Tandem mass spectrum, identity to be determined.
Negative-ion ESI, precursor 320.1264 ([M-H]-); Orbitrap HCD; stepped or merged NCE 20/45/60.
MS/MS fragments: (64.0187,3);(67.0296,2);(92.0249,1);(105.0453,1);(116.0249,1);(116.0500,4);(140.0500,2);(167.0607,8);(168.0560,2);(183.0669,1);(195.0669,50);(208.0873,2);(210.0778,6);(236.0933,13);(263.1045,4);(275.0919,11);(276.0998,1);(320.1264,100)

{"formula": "C16H15N7O", "smiles": "c1ccccc1-c1nnc2ccc(Nc3cnn(CCO)c3)nn12"}
